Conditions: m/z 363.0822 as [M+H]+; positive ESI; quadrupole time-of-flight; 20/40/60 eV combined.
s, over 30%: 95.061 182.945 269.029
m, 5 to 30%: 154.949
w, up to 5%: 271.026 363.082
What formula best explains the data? C16H19BrN4O. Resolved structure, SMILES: Cc1n[nH]cc1CN1CCN(C(=O)c2ccc(Br)cc2)CC1.
